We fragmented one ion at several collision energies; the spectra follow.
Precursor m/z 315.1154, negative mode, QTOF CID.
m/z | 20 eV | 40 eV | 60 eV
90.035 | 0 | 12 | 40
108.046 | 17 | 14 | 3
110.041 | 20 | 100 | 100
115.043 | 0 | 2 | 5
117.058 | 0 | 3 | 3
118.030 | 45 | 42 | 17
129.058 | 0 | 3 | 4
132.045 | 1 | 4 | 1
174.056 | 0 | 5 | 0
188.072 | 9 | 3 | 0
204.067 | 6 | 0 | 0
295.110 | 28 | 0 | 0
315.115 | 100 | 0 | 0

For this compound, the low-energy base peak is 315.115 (C17H16FN2O3-) and the high-energy base peak is 110.041 (C6H5FN-).
{"adduct": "[M-H]-", "fragments": "295.110 C17H15N2O3-, 118.030 C7H4NO-, 110.041 C6H5FN-, 90.035 C6H4N-", "formula": "C17H17FN2O3", "smiles": "C(Nc1cc(C(=O)OC)ccc1C)C(=O)Nc1ccccc1F"}
